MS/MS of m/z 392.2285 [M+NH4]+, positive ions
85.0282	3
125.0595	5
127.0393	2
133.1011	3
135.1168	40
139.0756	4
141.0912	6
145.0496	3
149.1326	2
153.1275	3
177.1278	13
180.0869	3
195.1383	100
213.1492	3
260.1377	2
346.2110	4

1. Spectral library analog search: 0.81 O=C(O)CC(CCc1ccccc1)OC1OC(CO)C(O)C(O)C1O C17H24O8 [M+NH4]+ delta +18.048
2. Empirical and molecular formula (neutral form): C18H30O8
3. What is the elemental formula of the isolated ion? C18H34NO8+
4. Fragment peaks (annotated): 195.1383 C12H19O2+; 177.1278 C12H17O+; 141.0912 C8H13O2+; 135.1168 C10H15+; 125.0595 C7H9O2+
5. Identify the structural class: Fatty acyl glycosides
6. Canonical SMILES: CCC=CCC1C(CC(=O)O)CCC1OC1OC(CO)C(O)C(O)C1O
7. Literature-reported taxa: Perilla frutescens
8. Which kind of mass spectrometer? Orbitrap ID-X
9. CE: NCE 20
